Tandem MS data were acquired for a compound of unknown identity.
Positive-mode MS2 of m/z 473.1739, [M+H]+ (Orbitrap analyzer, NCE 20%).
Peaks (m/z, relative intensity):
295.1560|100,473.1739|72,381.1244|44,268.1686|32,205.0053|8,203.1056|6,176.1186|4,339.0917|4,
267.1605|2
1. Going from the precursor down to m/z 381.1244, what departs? C6H6N
2. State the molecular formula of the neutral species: C27H25ClN4O2
3. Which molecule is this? MK2-IN-1
4. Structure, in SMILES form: O=C(c1ccc(-c2ccc(Cl)cc2)o1)N(Cc1ccccn1)c1ccc(N2CCNCC2)cc1
